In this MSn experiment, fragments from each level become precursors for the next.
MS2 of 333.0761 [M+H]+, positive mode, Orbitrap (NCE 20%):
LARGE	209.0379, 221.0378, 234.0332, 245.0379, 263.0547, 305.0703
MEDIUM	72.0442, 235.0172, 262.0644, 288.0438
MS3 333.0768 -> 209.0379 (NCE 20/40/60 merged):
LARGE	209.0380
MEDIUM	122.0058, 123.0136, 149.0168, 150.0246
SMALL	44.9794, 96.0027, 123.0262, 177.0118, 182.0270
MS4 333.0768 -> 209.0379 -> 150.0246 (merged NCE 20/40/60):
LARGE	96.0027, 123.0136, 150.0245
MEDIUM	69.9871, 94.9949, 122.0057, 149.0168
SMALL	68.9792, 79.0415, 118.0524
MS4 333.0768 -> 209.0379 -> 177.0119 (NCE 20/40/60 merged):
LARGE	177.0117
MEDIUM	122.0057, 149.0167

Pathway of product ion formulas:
C13H13N6O3S+ -(C4H4N4O)-> C9H9N2O2S+ -(C2H3O2)-> C7H6N2S+
C13H13N6O3S+ -(C4H4N4O)-> C9H9N2O2S+ -(CH4O)-> C8H5N2OS+
formula: C13H12N6O3S
smiles: COC(=O)c1ccc2nc(NC(=O)CCn3cnnn3)sc2c1
